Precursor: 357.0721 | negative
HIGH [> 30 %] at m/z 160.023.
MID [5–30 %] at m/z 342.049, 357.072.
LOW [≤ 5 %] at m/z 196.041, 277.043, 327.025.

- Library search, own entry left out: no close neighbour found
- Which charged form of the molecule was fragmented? [M-H]-
- Formula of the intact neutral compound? C18H15FN2O3S
- What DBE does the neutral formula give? 12
- Name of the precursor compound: N-(2-fluoro-4,5-dimethoxyphenyl)-2-phenyl-1,3-thiazole-5-carboxamide
- Molecular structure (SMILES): COc1cc(F)c(NC(=O)c2cnc(-c3ccccc3)s2)cc1OC
- MS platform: Bruker timsTOF Pro 2
- Energy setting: 20 eV
- CCS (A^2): 188.8
